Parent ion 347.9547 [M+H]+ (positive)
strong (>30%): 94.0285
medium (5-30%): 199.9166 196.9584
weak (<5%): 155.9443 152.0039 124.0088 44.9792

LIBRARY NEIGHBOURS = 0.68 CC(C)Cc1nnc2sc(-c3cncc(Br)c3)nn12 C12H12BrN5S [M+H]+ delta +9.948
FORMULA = C12H6BrN5OS
SMILES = Brc1cncc(-c2nn3c(-c4ccco4)nnc3s2)c1
INSTRUMENT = Orbitrap ID-X
COLLISION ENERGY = NCE 60%
